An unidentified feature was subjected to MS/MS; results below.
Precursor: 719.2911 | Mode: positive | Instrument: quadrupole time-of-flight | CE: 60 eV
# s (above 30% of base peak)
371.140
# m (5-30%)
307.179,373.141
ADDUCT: [2M+Na]+
FORMULA: C18H24N2O3S
SMILES: CC1(C)C2CCC13CS(=O)(=O)N(Cc1cccc(C(N)=O)c1)C3C2
